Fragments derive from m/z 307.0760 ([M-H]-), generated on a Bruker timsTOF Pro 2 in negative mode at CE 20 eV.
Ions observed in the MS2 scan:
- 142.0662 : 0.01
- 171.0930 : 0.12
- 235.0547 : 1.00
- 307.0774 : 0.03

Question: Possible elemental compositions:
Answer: C14H16N2O4S (+0.6 ppm), C15H12N6S (-3.7 ppm), C10H16N2O9 (-7.5 ppm), C8H16ClF3N4O3 (-9.8 ppm); 64 CHNOPSFCl formulas within 10 ppm
Question: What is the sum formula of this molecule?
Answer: C14H16N2O4S
Question: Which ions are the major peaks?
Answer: 235.0547 C11H11N2O2S-
Question: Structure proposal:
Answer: Cc1ccc2cccnc2c1S(=O)(=O)N(C)CCC(=O)O
